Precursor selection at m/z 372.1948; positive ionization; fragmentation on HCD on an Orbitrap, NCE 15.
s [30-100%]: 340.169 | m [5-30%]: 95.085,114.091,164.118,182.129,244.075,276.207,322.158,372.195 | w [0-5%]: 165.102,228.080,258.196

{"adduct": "[M+H]+", "candidate_formulas": "C17H29N3O4S (-1.0 ppm), C25H25NO2 (-2.7 ppm), C10H26FN9O3S (+3.2 ppm); 30 CHNOPSFCl formulas within 5 ppm", "formula": "C17H29N3O4S", "precursor_ion": "C17H30N3O4S+", "fragments": "340.169 C16H26N3O3S+; 244.075 C9H14N3O3S+; 182.129 C9H16N3O+", "rdbe": "5", "smiles": "COC1(CS(=O)(=O)NC2CC(Cn3cccn3)CC2O)CCCCC1", "name": "rac-N-[(1R,2R)-2-hydroxy-4-[(1H-pyrazol-1-yl)methyl]cyclopentyl]-1-(1-methoxycyclohexyl)methanesulfonamide"}
